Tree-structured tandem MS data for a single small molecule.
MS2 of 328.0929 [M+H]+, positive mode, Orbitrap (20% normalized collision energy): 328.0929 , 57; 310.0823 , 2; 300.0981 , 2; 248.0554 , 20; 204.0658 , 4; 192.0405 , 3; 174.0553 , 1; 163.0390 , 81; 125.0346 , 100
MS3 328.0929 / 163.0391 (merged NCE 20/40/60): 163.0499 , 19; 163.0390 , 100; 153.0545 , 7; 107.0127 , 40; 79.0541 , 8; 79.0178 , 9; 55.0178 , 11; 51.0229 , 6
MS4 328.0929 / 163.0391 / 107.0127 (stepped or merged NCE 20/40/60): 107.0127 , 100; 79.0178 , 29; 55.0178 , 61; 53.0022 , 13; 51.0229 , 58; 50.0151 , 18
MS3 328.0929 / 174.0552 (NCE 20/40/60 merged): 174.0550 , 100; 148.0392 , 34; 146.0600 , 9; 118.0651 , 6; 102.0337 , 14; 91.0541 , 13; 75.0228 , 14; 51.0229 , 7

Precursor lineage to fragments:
C16H14N3O5+, minus C6H6N2O3 gives C10H8NO2+
- Suggest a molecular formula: C16H13N3O5
- Top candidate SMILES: Cc1cc(NC(=O)c2cc(-c3ccc4c(c3)OCCO4)on2)no1
